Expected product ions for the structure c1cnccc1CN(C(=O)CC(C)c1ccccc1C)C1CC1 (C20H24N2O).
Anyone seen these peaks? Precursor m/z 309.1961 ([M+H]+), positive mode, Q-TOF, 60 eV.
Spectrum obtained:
>30%: m/z 91.0543 [C7H7+] 93.0573 [C6H7N+] 106.0653 [C7H8N+] 119.0859 [C9H11+]
5-30%: m/z 77.0385 [C6H5+] 79.0414 [C5H5N+] 80.0494 [C5H6N+] 92.0495 [C6H6N+] 103.0545 [C8H7+] 104.0617 [C8H8+] 105.0699 [C8H9+] 117.0700 [C9H9+] 119.0607 [C7H7N2+] 133.0766 [C8H9N2+]
<5%: m/z 120.0446 [C7H6NO+]
Ion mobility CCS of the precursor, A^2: 172.6
